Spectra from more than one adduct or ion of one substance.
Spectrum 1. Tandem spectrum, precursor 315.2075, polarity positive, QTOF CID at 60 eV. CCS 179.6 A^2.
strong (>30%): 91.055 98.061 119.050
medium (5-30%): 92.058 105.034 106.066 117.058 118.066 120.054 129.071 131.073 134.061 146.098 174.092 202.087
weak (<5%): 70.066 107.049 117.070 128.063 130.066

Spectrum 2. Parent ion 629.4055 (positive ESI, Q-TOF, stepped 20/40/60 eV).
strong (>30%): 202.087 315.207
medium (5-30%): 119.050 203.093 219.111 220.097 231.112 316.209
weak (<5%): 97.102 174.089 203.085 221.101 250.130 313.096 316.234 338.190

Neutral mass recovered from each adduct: 314.2002 from 315.2075 as [M+H]+; 314.1991 from 629.4055 as [2M+H]+.
FORMULA	C19H26N2O2
FRAGMENTS	from the [2M+H]+ precursor, 315.207 C19H27N2O2+, 231.112 C13H15N2O2+, 219.111 C12H15N2O2+, 202.087 C12H12NO2+, 119.050 C8H7O+
SMILES	C(=O)(NCC1(C(C)C)CC1)c1cccc(CN2CCCC2=O)c1
